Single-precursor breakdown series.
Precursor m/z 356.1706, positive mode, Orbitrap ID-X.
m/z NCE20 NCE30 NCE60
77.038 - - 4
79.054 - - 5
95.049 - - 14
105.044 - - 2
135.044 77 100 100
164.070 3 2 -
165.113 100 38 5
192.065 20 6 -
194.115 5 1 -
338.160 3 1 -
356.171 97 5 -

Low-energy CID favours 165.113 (C8H13N4+), whereas high-energy CID favours 135.044 (C8H7O2+).
adduct: [M+H]+
fragments: 192.065 C10H10NO3+; 165.113 C8H13N4+; 135.044 C8H7O2+; 95.049 C6H7O+
formula: C18H21N5O3
smiles: COc1ccccc1C(=O)NCC(=O)N1CCn2c(nnc2C2CC2)C1
